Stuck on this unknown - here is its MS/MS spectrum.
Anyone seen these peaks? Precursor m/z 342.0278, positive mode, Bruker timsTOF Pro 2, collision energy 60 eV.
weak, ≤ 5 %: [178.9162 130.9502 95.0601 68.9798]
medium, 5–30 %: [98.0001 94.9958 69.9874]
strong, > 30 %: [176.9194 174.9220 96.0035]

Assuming [M+H]+, subtracting the adduct gives 342.0278 - 1.0073 = 341.0205 Da for the neutral.
Elemental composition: C13H16BrN3OS, +2.3 ppm, RDBE 7.
Which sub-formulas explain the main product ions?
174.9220 C5H4BrS+, loss of C8H13N3O
96.0035 C5H4S+, loss of C8H13BrN3O
95.0601 C5H7N2+, loss of C8H10BrNOS
94.9958 C5H3S+, loss of C8H14BrN3O
Structural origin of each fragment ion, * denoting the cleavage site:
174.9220 *Cc1ccc(Br)s1
96.0035 *Cc1ccc(*)s1
95.0601 *C(*)c1nccn1C
94.9958 *Cc1ccc(*)s1
Which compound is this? (2S,3S)-N-[(5-bromothiophen-2-yl)methyl]-2-(1-methyl-1H-imidazol-2-yl)oxolan-3-amine, C13H16BrN3OS, SMILES Cn1ccnc1C1OCCC1NCc1ccc(Br)s1.
